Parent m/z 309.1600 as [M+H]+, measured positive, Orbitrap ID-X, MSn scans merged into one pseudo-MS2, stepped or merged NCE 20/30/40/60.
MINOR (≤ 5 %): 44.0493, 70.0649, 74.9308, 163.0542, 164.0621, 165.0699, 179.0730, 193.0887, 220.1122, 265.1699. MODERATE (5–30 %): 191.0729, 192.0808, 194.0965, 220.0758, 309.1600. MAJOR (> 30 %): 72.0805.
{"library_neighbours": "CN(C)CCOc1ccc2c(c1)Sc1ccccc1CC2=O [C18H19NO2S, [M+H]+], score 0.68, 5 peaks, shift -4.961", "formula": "C19H20N2O2", "precursor_ion": "C19H21N2O2+", "fragments": "194.0965 C14H12N+, 192.0808 C14H10N+, 72.0805 C4H10N+", "smiles": "CN(C)CCOC(=O)C1c2ccccc2C=Cc2ncccc21"}
